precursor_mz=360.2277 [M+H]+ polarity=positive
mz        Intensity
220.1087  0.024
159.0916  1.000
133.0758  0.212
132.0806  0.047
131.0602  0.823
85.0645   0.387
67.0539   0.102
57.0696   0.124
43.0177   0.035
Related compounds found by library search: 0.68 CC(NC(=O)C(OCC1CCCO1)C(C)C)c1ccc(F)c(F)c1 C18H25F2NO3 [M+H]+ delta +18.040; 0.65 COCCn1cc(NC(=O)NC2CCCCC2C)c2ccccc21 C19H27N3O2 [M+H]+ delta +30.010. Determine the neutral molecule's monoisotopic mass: 359.2209. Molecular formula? C20H29N3O3. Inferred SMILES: CC(C)(C)OC(=O)NC(C)Cc1cccc2c1cnn2C1CCCCO1. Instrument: Orbitrap ID-X. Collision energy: 60% (normalized).
